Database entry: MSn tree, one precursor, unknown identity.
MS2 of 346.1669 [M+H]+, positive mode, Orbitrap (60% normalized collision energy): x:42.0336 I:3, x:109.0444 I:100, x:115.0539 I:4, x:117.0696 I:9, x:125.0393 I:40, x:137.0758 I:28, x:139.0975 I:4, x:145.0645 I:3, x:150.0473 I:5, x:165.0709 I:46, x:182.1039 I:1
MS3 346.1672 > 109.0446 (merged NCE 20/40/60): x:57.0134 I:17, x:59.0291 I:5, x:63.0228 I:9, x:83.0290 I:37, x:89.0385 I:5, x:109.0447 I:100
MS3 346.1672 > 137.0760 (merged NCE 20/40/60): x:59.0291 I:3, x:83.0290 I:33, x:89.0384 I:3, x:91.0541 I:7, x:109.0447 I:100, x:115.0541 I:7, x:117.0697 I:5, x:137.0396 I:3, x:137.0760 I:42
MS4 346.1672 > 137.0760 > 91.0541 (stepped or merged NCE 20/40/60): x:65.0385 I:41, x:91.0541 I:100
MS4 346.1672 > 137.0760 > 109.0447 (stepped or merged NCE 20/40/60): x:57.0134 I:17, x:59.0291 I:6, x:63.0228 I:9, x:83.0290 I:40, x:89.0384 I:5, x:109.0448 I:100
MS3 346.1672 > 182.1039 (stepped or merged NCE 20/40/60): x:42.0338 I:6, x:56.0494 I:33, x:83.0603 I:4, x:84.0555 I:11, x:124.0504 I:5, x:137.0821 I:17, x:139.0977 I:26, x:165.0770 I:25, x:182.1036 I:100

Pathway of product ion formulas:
C17H21FN5O2+ -(C10H15N5O2)-> C7H6F+
C17H21FN5O2+ -(C8H11N5O2)-> C9H10F+ -(C2H3F)-> C7H7+
C17H21FN5O2+ -(C8H11N5O2)-> C9H10F+ -(C2H4)-> C7H6F+
C17H21FN5O2+ -(C10H9FO)-> C7H12N5O+
Neutral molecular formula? C17H20FN5O2
What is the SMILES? Cc1nc2n(n1)CCN(C(=O)NC1CCCOc3cc(F)ccc31)C2
